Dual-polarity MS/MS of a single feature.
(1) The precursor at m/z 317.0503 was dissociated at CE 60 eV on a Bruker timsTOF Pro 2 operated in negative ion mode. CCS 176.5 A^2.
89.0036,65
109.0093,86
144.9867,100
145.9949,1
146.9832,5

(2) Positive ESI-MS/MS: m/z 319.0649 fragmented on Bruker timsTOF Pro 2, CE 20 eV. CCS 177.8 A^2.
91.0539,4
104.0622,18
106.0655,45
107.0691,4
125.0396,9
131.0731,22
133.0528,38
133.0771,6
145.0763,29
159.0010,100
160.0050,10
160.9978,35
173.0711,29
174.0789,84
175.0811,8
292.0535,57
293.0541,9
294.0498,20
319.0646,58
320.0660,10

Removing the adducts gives 318.0576 from 317.0503 as [M-H]-; 318.0576 from 319.0649 as [M+H]+.
{"formula": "C16H12ClFN2O2", "fragments": "from the [M-H]- precursor, 144.9867 C6H3ClFO-, 109.0093 C6H2FO-, 89.0036 C6HO-", "smiles": "N#CCc1ccc(NC(=O)COc2ccc(F)cc2Cl)cc1"}
